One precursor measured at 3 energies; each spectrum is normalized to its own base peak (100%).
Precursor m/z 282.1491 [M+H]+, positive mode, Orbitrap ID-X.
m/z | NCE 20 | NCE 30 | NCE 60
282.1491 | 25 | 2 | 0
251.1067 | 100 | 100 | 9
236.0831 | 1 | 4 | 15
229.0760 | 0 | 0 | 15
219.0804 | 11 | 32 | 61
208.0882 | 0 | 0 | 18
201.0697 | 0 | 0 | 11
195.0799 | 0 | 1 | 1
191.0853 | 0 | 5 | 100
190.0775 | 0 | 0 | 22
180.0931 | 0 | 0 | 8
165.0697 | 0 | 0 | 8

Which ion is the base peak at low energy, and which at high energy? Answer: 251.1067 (C17H15O2+) and 191.0853 (C15H11+), respectively.
Question: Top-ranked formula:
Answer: C18H19NO2
Question: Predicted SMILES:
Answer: C1c2ccccc2-c2c(O)c(OC)cc3c2C1N(C)CC3
Question: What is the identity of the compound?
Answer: (-)-Lirinidine
Question: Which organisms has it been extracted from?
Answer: Liriodendron tulipifera, Annona purpurea and others
